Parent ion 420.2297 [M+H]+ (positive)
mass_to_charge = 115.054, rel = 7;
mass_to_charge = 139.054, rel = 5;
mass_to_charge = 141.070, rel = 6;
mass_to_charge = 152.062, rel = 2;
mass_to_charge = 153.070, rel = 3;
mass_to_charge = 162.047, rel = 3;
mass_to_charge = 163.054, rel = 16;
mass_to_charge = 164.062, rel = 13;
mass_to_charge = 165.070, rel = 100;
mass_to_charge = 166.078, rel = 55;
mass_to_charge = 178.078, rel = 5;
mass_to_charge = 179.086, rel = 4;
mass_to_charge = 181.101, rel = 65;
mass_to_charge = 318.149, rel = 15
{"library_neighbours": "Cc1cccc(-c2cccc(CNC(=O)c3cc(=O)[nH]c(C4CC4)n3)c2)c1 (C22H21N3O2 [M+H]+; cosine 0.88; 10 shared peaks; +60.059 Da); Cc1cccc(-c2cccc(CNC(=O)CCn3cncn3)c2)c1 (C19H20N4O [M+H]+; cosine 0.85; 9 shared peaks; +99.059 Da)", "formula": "C25H29N3O3", "class": "Benzene and substituted derivatives / Biphenyls and derivatives", "groups": "amide, methoxy, secondary amine, benzene ring, pyridine", "smiles": "COc1nc(OCc2cccc(-c3ccccc3)c2C)ccc1CNCCNC(C)=O", "instrument": "Orbitrap ID-X, MSn scans merged into one pseudo-MS2", "collision_energy": "NCE 15/20/30/40/45/60 merged"}
